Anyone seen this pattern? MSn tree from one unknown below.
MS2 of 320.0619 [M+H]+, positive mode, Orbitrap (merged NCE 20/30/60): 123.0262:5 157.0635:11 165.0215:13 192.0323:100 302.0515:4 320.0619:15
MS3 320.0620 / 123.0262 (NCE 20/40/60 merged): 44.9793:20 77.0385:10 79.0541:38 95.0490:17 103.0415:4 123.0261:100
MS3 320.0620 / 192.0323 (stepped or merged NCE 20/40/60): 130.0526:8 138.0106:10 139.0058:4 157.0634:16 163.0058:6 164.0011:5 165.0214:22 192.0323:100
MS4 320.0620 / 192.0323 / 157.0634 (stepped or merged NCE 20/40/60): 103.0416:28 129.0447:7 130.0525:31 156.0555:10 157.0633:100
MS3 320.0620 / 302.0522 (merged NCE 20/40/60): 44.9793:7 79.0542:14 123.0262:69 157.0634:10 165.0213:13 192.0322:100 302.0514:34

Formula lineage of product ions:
C15H15ClN3OS+, minus C8H8ClN3O gives C7H7S+
C15H15ClN3OS+, minus C6H8OS gives C9H7ClN3+, minus Cl gives C9H7N3+
C15H15ClN3OS+, minus H2O gives C15H13ClN3S+
1. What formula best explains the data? C15H14ClN3OS
2. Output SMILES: OC(CCNc1ncnc2ccc(Cl)cc12)c1ccsc1
